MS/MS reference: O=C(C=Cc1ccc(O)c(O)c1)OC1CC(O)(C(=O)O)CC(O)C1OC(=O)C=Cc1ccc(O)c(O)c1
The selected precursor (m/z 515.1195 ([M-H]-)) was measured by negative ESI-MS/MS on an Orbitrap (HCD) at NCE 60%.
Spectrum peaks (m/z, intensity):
59.0135(33) = C2H3O2-;
67.0185(41) = C4H3O-;
71.0134(41) = C3H3O2-;
85.0291(41) = C4H5O2-;
93.0342(308) = C6H5O-;
111.0448(99) = C6H7O2-;
127.0395(21) = C6H7O3-;
135.0448(999) = C8H7O2-;
137.0240(103) = C7H5O3-;
155.0346(62) = C7H7O4-;
161.0241(81) = C9H5O3-;
173.0451(970) = C7H9O5-;
179.0345(633) = C9H7O4-;
191.0556(586) = C7H11O6-
